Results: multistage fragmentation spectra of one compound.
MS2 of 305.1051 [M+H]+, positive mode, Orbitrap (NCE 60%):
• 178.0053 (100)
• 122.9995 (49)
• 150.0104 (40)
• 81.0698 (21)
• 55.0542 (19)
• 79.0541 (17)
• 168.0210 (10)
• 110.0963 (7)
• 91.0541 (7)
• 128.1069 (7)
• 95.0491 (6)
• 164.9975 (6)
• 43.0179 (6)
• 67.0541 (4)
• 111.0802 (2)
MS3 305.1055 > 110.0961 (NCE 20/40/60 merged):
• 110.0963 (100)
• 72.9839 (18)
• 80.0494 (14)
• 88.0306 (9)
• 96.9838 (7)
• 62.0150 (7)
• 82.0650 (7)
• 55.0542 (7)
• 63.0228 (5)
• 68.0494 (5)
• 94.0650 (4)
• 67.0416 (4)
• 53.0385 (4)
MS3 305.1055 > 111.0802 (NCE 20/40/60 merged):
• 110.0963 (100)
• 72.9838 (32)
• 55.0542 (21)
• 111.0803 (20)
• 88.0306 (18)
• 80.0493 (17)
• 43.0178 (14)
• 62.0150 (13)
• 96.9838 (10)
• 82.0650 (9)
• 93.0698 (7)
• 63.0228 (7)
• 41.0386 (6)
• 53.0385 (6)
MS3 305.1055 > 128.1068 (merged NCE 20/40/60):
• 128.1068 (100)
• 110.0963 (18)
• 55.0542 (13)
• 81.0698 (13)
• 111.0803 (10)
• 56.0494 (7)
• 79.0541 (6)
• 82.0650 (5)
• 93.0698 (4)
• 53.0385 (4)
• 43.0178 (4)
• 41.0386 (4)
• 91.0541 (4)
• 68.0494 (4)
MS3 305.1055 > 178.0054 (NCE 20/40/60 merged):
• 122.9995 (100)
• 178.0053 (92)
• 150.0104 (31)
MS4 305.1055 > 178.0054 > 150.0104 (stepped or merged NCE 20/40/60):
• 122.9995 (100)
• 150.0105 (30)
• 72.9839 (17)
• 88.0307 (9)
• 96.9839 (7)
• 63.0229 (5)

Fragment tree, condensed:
C16H18ClN2O2+ -(C9H6ClNO2)-> C7H12N+
C16H18ClN2O2+ -(C9H7ClN2O)-> C7H11O+
C16H18ClN2O2+ -(C9H4ClNO)-> C7H14NO+
C16H18ClN2O2+ -(C7H13NO)-> C9H5ClNO+ -(CO)-> C8H5ClN+
{"formula": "C16H17ClN2O2", "smiles": "O=C(c1cc2ccc(Cl)cc2[nH]1)N1CC(C2CCOC2)C1"}
